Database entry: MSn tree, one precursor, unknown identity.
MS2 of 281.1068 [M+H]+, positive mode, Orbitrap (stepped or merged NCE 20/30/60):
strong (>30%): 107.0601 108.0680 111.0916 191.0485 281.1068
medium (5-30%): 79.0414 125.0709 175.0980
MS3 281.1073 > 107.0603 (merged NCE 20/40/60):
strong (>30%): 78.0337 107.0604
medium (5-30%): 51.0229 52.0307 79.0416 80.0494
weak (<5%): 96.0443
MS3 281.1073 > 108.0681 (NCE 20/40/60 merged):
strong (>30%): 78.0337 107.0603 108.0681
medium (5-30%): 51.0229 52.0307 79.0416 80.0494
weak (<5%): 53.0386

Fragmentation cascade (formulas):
C12H17N4O2S+ -(C6H10N2O2S)-> C6H7N2+
C12H17N4O2S+ -(C6H9N2O2S)-> C6H8N2+
{"formula": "C12H16N4O2S", "smiles": "CC(C)n1cnc(S(=O)(=O)N(C)c2cccnc2)c1"}
